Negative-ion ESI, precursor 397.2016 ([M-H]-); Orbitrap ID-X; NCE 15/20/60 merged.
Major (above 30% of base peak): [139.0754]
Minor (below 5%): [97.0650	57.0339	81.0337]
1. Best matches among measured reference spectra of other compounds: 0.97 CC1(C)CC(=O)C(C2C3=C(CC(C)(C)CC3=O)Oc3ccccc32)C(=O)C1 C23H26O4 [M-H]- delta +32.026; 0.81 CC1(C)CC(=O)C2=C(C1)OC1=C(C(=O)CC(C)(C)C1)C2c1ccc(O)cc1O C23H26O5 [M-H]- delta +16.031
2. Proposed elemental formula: C24H30O5
3. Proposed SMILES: COc1ccccc1C1C2=C(CC(C)(C)CC2=O)OC2(O)CC(C)(C)CC(=O)C12
